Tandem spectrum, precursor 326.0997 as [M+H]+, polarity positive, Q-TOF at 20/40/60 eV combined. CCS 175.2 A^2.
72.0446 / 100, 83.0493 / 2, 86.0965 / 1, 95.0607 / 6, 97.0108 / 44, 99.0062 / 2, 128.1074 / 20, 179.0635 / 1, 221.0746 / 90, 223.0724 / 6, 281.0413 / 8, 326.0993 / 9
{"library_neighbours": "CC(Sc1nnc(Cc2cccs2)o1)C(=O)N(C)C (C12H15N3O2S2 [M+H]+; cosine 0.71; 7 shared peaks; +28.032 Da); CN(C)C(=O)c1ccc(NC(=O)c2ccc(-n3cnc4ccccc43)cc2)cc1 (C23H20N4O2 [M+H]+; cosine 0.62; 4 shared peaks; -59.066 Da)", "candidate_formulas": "C14H19N3O2S2 (+1.7 ppm), C11H20FN3O3S2 (-1.8 ppm), C13H15N3O7 (+4.4 ppm), C11H21Cl2N5S (+9.1 ppm); 61 CHNOPSFCl formulas within 10 ppm", "formula": "C14H19N3O2S2", "fragments": "128.1074 C7H14NO+; 97.0108 C5H5S+; 72.0446 C3H6NO+", "smiles": "CC(C)C(Sc1nnc(Cc2cccs2)o1)C(=O)N(C)C"}
